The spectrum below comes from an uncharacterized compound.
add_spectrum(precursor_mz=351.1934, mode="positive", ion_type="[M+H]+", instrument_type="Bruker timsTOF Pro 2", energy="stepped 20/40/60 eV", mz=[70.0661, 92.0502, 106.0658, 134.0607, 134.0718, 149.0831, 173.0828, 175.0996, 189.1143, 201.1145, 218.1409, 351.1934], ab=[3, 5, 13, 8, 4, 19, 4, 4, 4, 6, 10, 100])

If [M+H]+ is correct, the neutral compound is 351.1934 - 1.0073 = 350.1861 Da.
10 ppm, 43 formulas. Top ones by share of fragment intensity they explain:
C16H23FN6O2 -1.5 ppm, 100%
C19H22N6O +1.8 ppm, 100%
C17H27N4O2P -3.0 ppm, 100%
C18H27ClN4O -3.5 ppm, 100%
C18H26N2O5 +5.6 ppm, 100%
No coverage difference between C19H22N6O and C18H26N2O5 was observed; formula = C19H22N6O (+1.8 ppm, RDBE 12).
Interpretation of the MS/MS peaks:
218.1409 C11H16N5+, loss of C8H7NO
201.1145 C11H13N4+, loss of C8H10N2O
175.0996 C9H11N4+, loss of C10H12N2O
173.0828 C9H9N4+, loss of C10H14N2O
149.0831 C7H9N4+, loss of C12H14N2O
134.0718 C7H8N3+, loss of C12H15N3O
134.0607 C8H8NO+, loss of C11H15N5
106.0658 C7H8N+, loss of C12H15N5O
92.0502 C6H6N+, loss of C13H17N5O
Suggested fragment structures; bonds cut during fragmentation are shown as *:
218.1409 *N1CCC(Nc2ccc3nc(C)cn3n2)C1
201.1145 *CCC(C*)Nc1ccc2nc(C)cn2n1
149.0831 *Nc1ccc2nc(C)cn2n1
134.0718 *c1ccc2nc(C)cn2n1
The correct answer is 1-[3-({2-methylimidazo[1,2-b]pyridazin-6-yl}amino)pyrrolidin-1-yl]-3-(pyridin-3-yl)propan-1-one, C19H22N6O, SMILES Cc1cn2nc(NC3CCN(C(=O)CCc4cccnc4)C3)ccc2n1.
